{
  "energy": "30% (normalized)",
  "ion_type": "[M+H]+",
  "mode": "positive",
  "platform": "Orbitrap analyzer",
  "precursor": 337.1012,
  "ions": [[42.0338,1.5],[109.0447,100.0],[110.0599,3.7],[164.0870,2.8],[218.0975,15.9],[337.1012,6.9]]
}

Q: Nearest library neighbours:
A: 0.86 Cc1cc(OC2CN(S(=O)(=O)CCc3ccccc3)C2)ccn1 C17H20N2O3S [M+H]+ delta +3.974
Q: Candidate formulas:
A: C16H17FN2O3S (-1.4 ppm), C10H20Cl2F2N4O2 (+2.3 ppm), C11H17F5N2O2S (+2.5 ppm); 45 CHNOPSFCl formulas within 5 ppm
Q: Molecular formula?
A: C16H17FN2O3S
Q: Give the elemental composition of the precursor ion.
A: C16H18FN2O3S+
Q: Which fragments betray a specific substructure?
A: 109.0447 = fluorobenzyl
Q: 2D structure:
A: Cc1cc(OC2CN(S(=O)(=O)Cc3ccc(F)cc3)C2)ccn1
